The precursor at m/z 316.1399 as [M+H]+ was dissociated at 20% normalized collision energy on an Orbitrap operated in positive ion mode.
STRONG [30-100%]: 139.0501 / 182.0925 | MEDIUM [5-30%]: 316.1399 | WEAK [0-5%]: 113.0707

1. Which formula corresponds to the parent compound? C15H17N5O3
2. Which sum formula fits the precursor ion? C15H18N5O3+
3. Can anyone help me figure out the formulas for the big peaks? 182.0925 C8H12N3O2+; 139.0501 C6H7N2O2+
4. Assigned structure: C(CNC(=O)c1cn(C)nc1OC)n1cc(-c2ccco2)cn1
